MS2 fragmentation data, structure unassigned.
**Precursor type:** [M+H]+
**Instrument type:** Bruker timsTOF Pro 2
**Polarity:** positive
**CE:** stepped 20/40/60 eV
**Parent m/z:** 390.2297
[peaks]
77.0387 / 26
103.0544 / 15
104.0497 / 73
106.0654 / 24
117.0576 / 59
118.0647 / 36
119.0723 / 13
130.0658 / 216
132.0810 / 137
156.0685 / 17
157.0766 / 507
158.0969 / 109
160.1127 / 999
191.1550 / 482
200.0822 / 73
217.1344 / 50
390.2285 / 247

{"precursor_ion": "C23H28N5O+", "diagnostic_ions": "77.0387 = phenyl", "formula": "C23H27N5O", "smiles": "CN(C(=O)NCc1ccccc1-n1cccn1)C1CCCN(c2ccccc2)C1", "name": "3-methyl-3-(1-phenylpiperidin-3-yl)-1-{[2-(1H-pyrazol-1-yl)phenyl]methyl}urea"}
